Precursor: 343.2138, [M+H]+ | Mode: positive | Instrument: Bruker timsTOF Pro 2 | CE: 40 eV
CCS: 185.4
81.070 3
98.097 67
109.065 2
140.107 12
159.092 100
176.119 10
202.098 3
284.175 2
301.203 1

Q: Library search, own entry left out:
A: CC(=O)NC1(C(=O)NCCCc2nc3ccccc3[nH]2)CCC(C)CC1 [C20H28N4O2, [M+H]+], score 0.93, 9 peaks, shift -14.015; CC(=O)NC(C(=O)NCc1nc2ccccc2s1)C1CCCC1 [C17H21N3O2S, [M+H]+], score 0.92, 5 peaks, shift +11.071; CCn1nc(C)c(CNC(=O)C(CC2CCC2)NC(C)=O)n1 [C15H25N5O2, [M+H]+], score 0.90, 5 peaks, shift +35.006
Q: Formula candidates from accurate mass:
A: C18H31ClN2O2 (-2.6 ppm), C19H26N4O2 (+2.8 ppm), C16H30ClF3N2 (+4.6 ppm), C12H23FN10O (+7.3 ppm), C16H32F2O3S (+7.3 ppm); 33 CHNOPSFCl formulas within 10 ppm
Q: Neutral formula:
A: C19H26N4O2
Q: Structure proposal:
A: CC(=O)NC1(C(=O)NCc2nc3cc(C)ccc3n2C)CCCCC1
